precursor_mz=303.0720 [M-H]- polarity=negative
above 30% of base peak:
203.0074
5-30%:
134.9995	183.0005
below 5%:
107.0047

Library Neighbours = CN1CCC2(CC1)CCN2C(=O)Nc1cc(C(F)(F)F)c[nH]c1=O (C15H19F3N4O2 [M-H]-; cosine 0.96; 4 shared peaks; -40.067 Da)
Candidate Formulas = C15H19Cl2FO (-1.4 ppm), C18H18Cl2 (+2.4 ppm), C11H11F3N4O3 (+3.1 ppm), C9H13F5N4S (+3.8 ppm), C13H12N4O5 (-4.9 ppm); 29 CHNOPSFCl formulas within 5 ppm
Formula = C11H11F3N4O3
Precursor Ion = C11H10F3N4O3-
Smiles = O=C1CN(C(=O)Nc2cc(C(F)(F)F)c[nH]c2=O)CCN1
Instrument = Orbitrap ID-X
Collision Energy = stepped or merged NCE 15/20/60
